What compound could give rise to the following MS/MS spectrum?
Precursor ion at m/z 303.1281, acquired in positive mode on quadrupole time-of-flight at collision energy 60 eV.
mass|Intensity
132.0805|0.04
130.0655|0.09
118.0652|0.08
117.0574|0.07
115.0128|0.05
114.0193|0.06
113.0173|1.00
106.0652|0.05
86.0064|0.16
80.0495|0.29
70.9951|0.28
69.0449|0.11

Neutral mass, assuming [M+H]+: 303.1281 - 1.0073 = 302.1208 Da.
Accurate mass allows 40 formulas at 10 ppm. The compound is C15H18N4OS (+2.3 ppm, 9 rings plus double bonds).
Going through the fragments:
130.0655 C9H8N+, loss of C6H11N3OS
118.0652 C8H8N+, loss of C7H11N3OS
113.0173 C4H5N2S+, loss of C11H14N2O
86.0064 C3H4NS+, loss of C12H15N3O
80.0495 C5H6N+, loss of C10H13N3OS
What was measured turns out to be CC(=O)Nc1nc(CN2CCCC2c2cccnc2)cs1, i.e. C15H18N4OS.
